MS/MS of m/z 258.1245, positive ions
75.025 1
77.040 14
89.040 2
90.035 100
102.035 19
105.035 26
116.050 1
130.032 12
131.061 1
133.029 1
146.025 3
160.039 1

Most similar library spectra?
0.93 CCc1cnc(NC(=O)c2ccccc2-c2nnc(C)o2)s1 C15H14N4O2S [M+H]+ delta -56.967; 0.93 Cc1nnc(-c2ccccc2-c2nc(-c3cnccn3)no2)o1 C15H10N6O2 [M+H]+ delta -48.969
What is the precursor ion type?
[M+H]+
What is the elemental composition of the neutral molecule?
C14H15N3O2
Which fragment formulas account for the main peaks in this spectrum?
105.035 C7H5O+, 102.035 C7H4N+, 90.035 C6H4N+, 77.040 C6H5+
Identify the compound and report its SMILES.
Cc1nnc(-c2ccccc2C(=O)NCC2CC2)o1
Molecule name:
N-(cyclopropylmethyl)-2-(5-methyl-1,3,4-oxadiazol-2-yl)benzamide
Instrument:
Bruker timsTOF Pro 2
Collision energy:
60 eV
CCS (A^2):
159.1
